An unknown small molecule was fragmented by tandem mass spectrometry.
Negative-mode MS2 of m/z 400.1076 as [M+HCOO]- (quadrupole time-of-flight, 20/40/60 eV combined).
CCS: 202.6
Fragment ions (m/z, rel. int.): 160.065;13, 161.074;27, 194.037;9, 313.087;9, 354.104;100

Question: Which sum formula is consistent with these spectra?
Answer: C19H18ClN3O2
Question: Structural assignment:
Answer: C1(Nc2ccc3c(c2)CCC(=O)N3)CCN(c2cccc(Cl)c2)C1=O
